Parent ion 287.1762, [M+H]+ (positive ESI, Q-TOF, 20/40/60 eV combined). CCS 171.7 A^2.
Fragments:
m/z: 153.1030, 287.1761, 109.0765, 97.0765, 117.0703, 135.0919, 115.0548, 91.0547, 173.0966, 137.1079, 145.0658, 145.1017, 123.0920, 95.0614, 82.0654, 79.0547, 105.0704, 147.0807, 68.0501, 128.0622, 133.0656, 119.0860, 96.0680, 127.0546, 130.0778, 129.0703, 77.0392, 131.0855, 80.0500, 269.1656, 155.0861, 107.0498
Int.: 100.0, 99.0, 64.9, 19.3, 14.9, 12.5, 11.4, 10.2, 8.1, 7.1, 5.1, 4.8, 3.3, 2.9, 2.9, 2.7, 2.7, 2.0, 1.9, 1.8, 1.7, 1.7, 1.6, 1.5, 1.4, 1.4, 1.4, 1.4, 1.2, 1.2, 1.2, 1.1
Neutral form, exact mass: 286.1681
What's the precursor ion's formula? C17H23N2O2+
Dominant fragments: 153.1030 C8H13N2O+; 109.0765 C6H9N2+; 97.0765 C5H9N2+
Which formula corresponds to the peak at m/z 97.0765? C5H9N2+
Single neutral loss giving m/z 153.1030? C9H10O
Which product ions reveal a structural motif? 91.0547 = benzyl/tropylium
Formula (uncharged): C17H22N2O2
Ring/double-bond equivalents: 8
Structural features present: alcohol; benzene ring; pyrazole
Proposed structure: Cc1cc(C)n(CC(O)COc2ccc3c(c2)CCC3)n1
